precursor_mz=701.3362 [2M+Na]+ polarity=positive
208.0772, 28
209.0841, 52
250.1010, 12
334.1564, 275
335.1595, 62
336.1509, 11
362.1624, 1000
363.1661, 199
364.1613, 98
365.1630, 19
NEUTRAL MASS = 339.1729
FORMULA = C15H25N5O2S
FRAGMENTS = 362.1624 C15H25N5NaO2S+
SMILES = CC1CCC(NC(=O)CSc2nnnn2C2CCOCC2)CC1
INSTRUMENT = Bruker timsTOF Pro 2
COLLISION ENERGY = 40 eV
CCS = 275.7
